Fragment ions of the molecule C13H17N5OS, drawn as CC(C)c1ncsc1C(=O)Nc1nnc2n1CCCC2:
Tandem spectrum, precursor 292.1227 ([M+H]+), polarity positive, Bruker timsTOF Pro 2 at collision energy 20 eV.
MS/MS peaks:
strong (>30%): 292.1234 [C13H18N5OS+] 165.0777 [C7H9N4O+]
medium (5-30%): 128.0533 [C6H10NS+] 154.0327 [C7H8NOS+]
CCS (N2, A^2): 169.3
